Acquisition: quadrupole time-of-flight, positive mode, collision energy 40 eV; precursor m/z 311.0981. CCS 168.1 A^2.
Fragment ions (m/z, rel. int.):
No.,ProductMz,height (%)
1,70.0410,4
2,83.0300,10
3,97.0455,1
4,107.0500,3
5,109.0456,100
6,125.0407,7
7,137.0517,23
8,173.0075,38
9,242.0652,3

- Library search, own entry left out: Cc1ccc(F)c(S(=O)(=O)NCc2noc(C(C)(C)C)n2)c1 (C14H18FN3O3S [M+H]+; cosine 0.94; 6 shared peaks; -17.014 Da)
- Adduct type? [M+H]+
- Formula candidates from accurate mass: C13H15FN4O2S (+2.7 ppm), C7H15ClF4N6O (-7.7 ppm), C12H20Cl2F4 (+9.7 ppm); 60 CHNOPSFCl formulas within 10 ppm
- Empirical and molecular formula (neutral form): C13H15FN4O2S
- Give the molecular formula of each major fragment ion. 173.0075 C7H6FO2S+; 109.0456 C7H6F+; 70.0410 C2H4N3+
- Motif-indicating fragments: 109.0456 = fluorobenzyl
- SMILES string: C1CN(S(=O)(=O)c2cc(C)ccc2F)CC1n1cncn1
- Give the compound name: 1-[1-(2-fluoro-5-methylbenzenesulfonyl)pyrrolidin-3-yl]-1H-1,2,4-triazole
